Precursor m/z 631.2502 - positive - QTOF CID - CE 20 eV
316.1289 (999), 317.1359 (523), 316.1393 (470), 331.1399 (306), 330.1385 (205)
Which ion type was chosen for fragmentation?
[2M+H]+
Empirical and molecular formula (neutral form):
C16H17N3O4
Which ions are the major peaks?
316.1289 C16H18N3O4+
